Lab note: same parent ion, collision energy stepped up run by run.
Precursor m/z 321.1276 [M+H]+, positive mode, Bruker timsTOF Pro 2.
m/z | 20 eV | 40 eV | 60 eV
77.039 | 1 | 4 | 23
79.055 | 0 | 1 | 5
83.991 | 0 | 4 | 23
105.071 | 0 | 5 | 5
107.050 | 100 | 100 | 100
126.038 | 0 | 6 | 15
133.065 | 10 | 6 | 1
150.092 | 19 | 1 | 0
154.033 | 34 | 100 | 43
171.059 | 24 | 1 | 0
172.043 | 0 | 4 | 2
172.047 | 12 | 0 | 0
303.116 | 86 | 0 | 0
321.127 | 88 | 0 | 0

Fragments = 303.116 C16H19N2O2S+, 171.059 C7H11N2OS+, 154.033 C7H8NOS+, 150.092 C9H12NO+, 133.065 C9H9O+, 126.038 C6H8NS+, 107.050 C7H7O+, 83.991 C3H2NS+
Formula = C16H20N2O3S
Smiles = CC(C)c1nc(C(=O)NC(CO)Cc2ccc(O)cc2)cs1
Name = N-[(2S)-1-hydroxy-3-(4-hydroxyphenyl)propan-2-yl]-2-(propan-2-yl)-1,3-thiazole-4-carboxamide
